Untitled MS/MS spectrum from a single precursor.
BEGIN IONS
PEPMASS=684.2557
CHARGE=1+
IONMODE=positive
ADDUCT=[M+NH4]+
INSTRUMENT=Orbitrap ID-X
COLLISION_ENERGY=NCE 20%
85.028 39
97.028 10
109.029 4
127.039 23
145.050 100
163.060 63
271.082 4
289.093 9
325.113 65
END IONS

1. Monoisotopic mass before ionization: 666.2219
2. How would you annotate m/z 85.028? C4H5O2+
3. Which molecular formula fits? C24H42O21
4. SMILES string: OCC1OC(OCC2OC(OCC3OC(OCC4OC(O)C(O)C(O)C4O)C(O)C(O)C3O)C(O)C(O)C2O)C(O)C(O)C1O
5. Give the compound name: Isomaltotetraose
